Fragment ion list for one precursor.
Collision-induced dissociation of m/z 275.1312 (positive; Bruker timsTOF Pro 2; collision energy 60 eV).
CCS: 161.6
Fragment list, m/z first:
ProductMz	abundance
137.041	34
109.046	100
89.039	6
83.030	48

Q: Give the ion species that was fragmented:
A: [M+H]+
Q: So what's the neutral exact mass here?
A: 274.1230
Q: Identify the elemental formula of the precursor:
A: C14H16FN4O+
Q: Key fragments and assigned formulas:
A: 137.041 C8H6FO+, 109.046 C7H6F+
Q: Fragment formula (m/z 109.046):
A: C7H6F+
Q: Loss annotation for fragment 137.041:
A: C6H10N4
Q: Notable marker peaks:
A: 109.046 = fluorobenzyl
Q: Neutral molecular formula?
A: C14H15FN4O
Q: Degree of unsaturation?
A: 9
Q: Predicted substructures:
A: amide; benzene ring; aryl fluoride
Q: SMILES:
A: Cc1ccc(F)c(C(=O)Nc2nnc(C3CC3)n2C)c1
